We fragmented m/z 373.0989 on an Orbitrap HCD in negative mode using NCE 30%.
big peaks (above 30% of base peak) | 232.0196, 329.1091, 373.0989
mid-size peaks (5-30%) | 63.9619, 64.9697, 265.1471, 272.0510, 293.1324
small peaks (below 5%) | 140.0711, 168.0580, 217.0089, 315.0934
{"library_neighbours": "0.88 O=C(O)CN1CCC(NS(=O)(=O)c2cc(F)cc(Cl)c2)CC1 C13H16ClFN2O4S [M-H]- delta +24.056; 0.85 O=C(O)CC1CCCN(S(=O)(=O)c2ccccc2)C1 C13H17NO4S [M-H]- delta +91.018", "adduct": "[M-H]-", "formula": "C16H23ClN2O4S", "precursor_ion": "C16H22ClN2O4S-", "neutral_losses": "CO2 (carbon dioxide) to 329.1091", "smiles": "CC(C)c1ccc(Cl)c(S(=O)(=O)NC2CCN(CC(=O)O)CC2)c1"}
